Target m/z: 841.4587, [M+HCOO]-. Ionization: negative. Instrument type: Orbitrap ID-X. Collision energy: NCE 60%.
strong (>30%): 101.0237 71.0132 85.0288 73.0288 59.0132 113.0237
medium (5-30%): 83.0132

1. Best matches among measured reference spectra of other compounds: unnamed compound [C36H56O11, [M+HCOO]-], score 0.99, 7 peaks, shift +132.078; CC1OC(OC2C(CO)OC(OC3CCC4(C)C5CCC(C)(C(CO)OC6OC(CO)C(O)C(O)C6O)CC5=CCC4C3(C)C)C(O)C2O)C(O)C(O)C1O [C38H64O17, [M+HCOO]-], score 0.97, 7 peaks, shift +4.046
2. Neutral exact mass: 796.4609
3. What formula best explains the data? C42H68O14
4. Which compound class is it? Prenol lipids
5. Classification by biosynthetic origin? Terpenoids; Triterpenoids; Oleanane triterpenoids
6. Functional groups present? ester; alcohol; glycoside
7. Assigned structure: CC1(C)CCC2(C(=O)OC3OC(CO)C(O)C(O)C3O)C(O)CC3(C)C(=CCC4C5(C)CCC(OC6OC(CO)C(O)C(O)C6O)C(C)(C)C5CCC43C)C2C1
8. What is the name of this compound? Eclalbasaponin I
9. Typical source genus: Eclipta
